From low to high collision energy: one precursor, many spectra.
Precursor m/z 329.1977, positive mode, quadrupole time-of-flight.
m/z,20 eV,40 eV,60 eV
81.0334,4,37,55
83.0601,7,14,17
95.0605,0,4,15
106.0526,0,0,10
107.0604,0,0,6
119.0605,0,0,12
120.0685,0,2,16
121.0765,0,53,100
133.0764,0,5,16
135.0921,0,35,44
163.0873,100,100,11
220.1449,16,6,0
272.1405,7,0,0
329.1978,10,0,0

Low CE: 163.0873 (C9H11N2O+) most intense. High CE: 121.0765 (C7H9N2+) most intense.
Question: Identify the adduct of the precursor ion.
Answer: [M+H]+
Question: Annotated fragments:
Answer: 220.1449 C12H18N3O+; 163.0873 C9H11N2O+; 135.0921 C8H11N2+; 133.0764 C8H9N2+; 121.0765 C7H9N2+; 120.0685 C7H8N2+; 119.0605 C7H7N2+; 95.0605 C5H7N2+
Question: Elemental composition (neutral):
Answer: C18H24N4O2
Question: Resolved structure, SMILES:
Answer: Cn1ccnc1C1C(CNCc2ccco2)CCC(=O)N1C1CC1
